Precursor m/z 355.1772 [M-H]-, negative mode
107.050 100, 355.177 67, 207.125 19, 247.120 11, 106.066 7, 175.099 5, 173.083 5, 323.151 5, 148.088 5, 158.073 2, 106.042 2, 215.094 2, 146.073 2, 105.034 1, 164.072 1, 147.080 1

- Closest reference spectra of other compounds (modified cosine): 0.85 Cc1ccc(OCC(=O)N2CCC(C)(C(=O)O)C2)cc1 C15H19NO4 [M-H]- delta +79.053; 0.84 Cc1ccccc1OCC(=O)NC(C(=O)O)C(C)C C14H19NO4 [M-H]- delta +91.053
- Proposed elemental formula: C19H24N4O3
- Assign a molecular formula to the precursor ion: C19H23N4O3-
- Fragmentation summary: 247.120 C12H15N4O2-, 207.125 C10H15N4O-, 175.099 C9H11N4-, 107.050 C7H7O-, 106.066 C7H8N-
- Structure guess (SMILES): COC1CC(c2nc(C3CC3)n[nH]2)N(C(=O)COc2ccc(C)cc2)C1
- MS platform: Bruker timsTOF Pro 2
- CE: 20/40/60 eV combined
- Collision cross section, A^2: 201.9
